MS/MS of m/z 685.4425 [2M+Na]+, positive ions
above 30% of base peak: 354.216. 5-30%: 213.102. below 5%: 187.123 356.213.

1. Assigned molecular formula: C19H29N3O2
2. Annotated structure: CC(C)CC(NC(=O)NC1CCOC(C2CC2)C1)c1ccccn1
3. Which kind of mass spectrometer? Bruker timsTOF Pro 2
4. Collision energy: 40 eV
5. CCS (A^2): 280.0
